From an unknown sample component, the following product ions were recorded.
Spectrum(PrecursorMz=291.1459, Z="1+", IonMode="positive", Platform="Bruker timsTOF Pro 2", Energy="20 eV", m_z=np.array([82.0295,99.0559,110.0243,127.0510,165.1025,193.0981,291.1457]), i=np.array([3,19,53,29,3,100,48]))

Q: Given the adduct [M+H]+, what is the neutral mass? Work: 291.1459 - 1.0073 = 290.1386 Da.
At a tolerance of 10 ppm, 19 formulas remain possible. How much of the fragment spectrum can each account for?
C14H18N4O3 +2.5 ppm, 100%
C9H19ClN8O +5.5 ppm, 100%
C8H19N8O2P +6.1 ppm, 100%
C9H16F2N8O -10.0 ppm, 100%
Tie-break: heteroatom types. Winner C14H18N4O3 (+2.5 ppm, RDBE 8); runner-up C9H19ClN8O needs more element kinds.
Subformula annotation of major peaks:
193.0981 C10H13N2O2+, loss of C4H6N2O
127.0510 C5H7N2O2+, loss of C9H12N2O
110.0243 C5H4NO2+, loss of C9H15N3O
99.0559 C4H7N2O+, loss of C10H12N2O2
Q: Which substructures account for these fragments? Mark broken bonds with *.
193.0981 *C1CCCC1NC(=O)c1ocnc1C
127.0510 *NC(=O)c1ocnc1C
110.0243 *C(=O)c1ocnc1C
99.0559 *Oc1cnn(C)c1
It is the C14H18N4O3 compound drawn as Cc1ncoc1C(=O)NC1CCCC1Oc1cnn(C)c1.
